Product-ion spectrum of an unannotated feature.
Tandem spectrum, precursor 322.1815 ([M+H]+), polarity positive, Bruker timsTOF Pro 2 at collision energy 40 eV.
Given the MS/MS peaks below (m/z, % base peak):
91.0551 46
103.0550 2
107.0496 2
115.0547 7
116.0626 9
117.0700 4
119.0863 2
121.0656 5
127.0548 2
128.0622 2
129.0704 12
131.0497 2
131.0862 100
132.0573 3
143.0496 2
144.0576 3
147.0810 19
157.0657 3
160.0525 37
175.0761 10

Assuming [M+H]+, subtracting the adduct gives 322.1815 - 1.0073 = 321.1742 Da for the neutral.
My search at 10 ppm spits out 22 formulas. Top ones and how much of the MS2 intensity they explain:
C18H24FNO3 +0.6 ppm, 82%
C21H23NO2 +4.2 ppm, 82%
C18H27NO2S -6.3 ppm, 82%
C16H24ClN5 +6.9 ppm, 54%
C14H20FN7O +9.0 ppm, 66%
Tie-break: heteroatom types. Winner C21H23NO2 (+4.2 ppm, RDBE 11); runner-up C18H24FNO3 needs more element kinds.
Proposed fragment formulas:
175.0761 C11H11O2+, loss of C10H13N
160.0525 C10H8O2+, loss of C11H16N
147.0810 C10H11O+, loss of C11H13NO
131.0862 C10H11+, loss of C11H13NO2
129.0704 C10H9+, loss of C11H15NO2
116.0626 C9H8+, loss of C12H16NO2
91.0551 C7H7+, loss of C14H17NO2; benzyl/tropylium
Fragment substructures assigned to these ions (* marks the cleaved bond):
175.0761 *C(=O)C1CC1c1ccccc1OC
160.0525 *Oc1ccccc1C1CC1C(*)=O
147.0810 *C1CC1c1ccccc1OC
131.0862 *CC1CCc2ccccc21
Top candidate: rac-(1R,2R)-N-[(2,3-dihydro-1H-inden-1-yl)methyl]-2-(2-methoxyphenyl)cyclopropane-1-carboxamide, C21H23NO2, SMILES COc1ccccc1C1CC1C(=O)NCC1CCc2ccccc21
